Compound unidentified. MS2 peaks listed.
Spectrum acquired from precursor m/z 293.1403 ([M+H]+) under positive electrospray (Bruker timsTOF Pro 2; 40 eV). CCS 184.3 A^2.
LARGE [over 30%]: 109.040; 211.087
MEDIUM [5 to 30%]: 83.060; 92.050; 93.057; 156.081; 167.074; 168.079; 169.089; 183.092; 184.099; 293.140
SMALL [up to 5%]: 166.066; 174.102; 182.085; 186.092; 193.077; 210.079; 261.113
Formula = C17H16N4O
Groups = amide; benzene ring; pyridine; pyrazole
Smiles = n1ccc(C(=O)Nc2ccc(Cc3ccncc3)cc2)n1C
